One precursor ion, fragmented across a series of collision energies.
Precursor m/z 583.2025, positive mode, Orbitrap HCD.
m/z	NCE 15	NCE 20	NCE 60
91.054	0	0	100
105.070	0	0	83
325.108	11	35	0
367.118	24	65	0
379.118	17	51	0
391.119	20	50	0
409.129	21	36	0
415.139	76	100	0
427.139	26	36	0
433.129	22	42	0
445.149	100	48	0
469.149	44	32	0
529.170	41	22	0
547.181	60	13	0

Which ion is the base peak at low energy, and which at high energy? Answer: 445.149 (C23H25O9+) and 91.054 (C7H7+), respectively.
Adduct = [M+H]+
Fragments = 547.181 C27H31O12+, 529.170 C27H29O11+, 469.149 C25H25O9+, 445.149 C23H25O9+, 427.139 C23H23O8+, 415.139 C22H23O8+, 409.129 C23H21O7+, 379.118 C22H19O6+
Formula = C27H34O14
Class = Linear 1,3-diarylpropanoids / Chalcones and dihydrochalcones
Smiles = Oc1c(C(=O)CCc2ccccc2)c(O)c(C2OC(CO)C(O)C(O)C2O)c(O)c1C1OC(CO)C(O)C(O)C1O
Name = 1-[2,4,6-Trihydroxy-3,5-bis(beta-D-glucopyranosyl)phenyl]-3-phenyl-1-propanone
